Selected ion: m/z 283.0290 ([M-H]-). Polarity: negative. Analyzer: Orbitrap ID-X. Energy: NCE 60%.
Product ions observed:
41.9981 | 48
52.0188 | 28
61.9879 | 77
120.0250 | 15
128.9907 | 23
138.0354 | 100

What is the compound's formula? C12H10ClFN2O3. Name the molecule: 1-[(2-chloro-4-fluorophenyl)methyl]-6-oxo-1,4,5,6-tetrahydropyridazine-3-carboxylic acid. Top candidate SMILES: O=C(O)C1=NN(Cc2ccc(F)cc2Cl)C(=O)CC1.
